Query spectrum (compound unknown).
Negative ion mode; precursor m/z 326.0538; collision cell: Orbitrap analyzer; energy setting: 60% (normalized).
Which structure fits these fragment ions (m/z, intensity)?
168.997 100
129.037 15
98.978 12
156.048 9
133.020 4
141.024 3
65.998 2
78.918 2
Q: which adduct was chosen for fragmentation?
[M-H]-
What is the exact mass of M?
327.0608
Give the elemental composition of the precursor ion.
C14H14ClFN3OS-
Elemental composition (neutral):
C14H15ClFN3OS
DBE:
8
Predicted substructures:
ketone; aniline nitrogen; benzene ring; thiazole; aryl fluoride; aryl chloride
Any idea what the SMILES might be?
CC(C)(C)C(=O)c1sc(Nc2ccc(F)c(Cl)c2)nc1N
